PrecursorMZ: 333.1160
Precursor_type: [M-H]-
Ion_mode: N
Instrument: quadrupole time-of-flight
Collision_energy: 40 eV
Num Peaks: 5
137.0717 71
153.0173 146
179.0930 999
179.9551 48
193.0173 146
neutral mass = 334.1241
formula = C16H16F2N4O2
rdbe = 10
smiles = Fc1c(F)cccc1CC(=O)N1CCC(c2cc(O)nc(N)n2)C1
